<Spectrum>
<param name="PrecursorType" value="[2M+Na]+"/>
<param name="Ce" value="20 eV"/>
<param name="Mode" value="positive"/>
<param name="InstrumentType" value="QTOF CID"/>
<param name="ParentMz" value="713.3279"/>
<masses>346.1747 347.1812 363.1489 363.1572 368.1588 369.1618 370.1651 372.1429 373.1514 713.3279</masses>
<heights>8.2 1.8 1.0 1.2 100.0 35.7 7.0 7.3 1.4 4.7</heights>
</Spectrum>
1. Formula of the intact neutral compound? C18H23N3O4
2. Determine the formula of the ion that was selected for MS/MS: C36H46N6NaO8+
3. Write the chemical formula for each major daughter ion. 368.1588 C18H23N3NaO4+
